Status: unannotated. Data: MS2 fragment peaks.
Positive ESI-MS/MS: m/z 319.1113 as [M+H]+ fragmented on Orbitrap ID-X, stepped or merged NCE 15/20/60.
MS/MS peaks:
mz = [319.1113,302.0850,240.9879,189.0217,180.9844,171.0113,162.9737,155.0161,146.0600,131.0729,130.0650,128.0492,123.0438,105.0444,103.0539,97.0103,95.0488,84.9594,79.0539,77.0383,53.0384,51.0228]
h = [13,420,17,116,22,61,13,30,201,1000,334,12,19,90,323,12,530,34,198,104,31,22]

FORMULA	C16H18N2O3S
SMILES	C1c2ccccc2C(N)C1NS(=O)(=O)c1ccccc1OC
